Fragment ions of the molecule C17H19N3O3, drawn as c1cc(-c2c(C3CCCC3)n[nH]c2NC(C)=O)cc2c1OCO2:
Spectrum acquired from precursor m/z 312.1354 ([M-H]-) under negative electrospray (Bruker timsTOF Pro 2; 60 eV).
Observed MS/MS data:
# s, over 30%
200.083 [C11H10N3O-], 213.091, 240.113 [C14H14N3O-], 212.083 [C12H10N3O-], 186.103 [C11H12N3-], 131.037, 120.045
# m, 5 to 30%
242.130 [C14H16N3O-], 93.035 [C6H5O-], 118.030, 173.059, 156.033 [C9H4N2O-]
